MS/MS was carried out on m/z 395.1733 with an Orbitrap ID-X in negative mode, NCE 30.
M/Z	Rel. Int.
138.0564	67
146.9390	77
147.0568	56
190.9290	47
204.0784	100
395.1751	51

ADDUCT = [M-H]-
FORMULA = C21H24N4O4
PRECURSOR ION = C21H23N4O4-
SMILES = Cc1ccc(-c2cc(C(=O)N(C)C3CCN(C(=O)c4cc(C)oc4C)C3)[nH]n2)o1
